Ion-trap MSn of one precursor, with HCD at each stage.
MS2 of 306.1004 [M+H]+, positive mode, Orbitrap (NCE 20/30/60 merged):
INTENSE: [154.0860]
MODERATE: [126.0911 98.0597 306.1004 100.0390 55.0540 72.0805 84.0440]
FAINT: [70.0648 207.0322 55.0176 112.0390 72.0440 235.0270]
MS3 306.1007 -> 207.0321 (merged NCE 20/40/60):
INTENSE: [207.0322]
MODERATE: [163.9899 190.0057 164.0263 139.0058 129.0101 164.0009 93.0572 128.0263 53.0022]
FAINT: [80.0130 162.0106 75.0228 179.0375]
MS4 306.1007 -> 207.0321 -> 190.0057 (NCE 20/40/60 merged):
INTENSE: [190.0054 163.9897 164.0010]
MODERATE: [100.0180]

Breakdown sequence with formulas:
C15H17ClN3O2+ -(C5H9NO)-> C10H8ClN2O+ -(H3N)-> C10H5ClNO+
FORMULA: C15H16ClN3O2
SMILES: C1CCN(C(=O)CCc2nc(-c3ccc(Cl)cc3)no2)C1
